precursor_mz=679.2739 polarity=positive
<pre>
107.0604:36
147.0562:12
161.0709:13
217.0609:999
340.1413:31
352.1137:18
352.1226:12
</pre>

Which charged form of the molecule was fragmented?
[2M+H]+
Neutral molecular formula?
C17H17N5O3
Present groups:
amide, benzene ring, pyrazole
Which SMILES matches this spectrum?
Cc1nc(COc2cccc(C(=O)N3CCc4[nH]ncc4C3)c2)no1
Putative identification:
5-methyl-3-[(3-{1H,4H,5H,6H,7H-pyrazolo[4,3-c]pyridine-5-carbonyl}phenoxy)methyl]-1,2,4-oxadiazole
Instrument:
Bruker timsTOF Pro 2
Energy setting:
60 eV
Collision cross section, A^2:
250.5
